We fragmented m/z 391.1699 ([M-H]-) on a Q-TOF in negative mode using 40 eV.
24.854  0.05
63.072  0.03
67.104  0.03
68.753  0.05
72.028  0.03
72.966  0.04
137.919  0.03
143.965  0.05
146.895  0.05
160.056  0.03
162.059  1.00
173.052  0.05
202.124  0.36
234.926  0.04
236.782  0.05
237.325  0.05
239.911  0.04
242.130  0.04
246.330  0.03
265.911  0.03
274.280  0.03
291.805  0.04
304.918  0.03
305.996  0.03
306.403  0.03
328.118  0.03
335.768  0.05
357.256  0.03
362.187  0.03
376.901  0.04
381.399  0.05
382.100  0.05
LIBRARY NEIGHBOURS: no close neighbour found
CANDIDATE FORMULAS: C14H27F3N2O7 (+0.4 ppm), C20H28N2O4S (+0.5 ppm), C15H26ClF5N4 (+1.4 ppm), C15H31F3N2O2S2 (-1.9 ppm), C10H29FN8O3S2 (-4.2 ppm); 103 CHNOPSFCl formulas within 10 ppm
FORMULA: C20H28N2O4S
PRECURSOR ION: C20H27N2O4S-
SMILES: CC1CCS(=O)(=O)CCN1C(=O)NC1CC2(CCCC2)Oc2ccccc21
